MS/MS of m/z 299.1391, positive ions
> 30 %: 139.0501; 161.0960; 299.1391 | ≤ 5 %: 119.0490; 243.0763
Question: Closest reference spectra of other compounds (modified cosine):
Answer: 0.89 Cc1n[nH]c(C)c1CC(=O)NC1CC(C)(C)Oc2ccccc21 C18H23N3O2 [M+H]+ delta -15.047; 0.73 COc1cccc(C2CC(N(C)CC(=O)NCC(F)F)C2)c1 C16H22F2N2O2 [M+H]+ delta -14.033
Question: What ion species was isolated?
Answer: [M+H]+
Question: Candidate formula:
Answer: C17H18N2O3
Question: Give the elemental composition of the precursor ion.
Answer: C17H19N2O3+
Question: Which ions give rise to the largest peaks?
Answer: 161.0960 C11H13O+, 139.0501 C6H7N2O2+, 119.0490 C8H7O+
Question: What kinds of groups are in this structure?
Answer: amide; benzene ring; pyridine
Question: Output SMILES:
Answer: CC1(C)CC(NC(=O)c2cc[nH]c(=O)c2)c2ccccc2O1
Question: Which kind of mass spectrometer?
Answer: Orbitrap ID-X
Question: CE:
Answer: NCE 20
